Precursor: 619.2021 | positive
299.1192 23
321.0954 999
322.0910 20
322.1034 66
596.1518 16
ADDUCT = [2M+Na]+
FORMULA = C15H14N4O3
FRAGMENTS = 321.0954 C15H14N4NaO3+
INSTRUMENT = Bruker timsTOF Pro 2
COLLISION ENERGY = 20 eV
CCS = 223.8
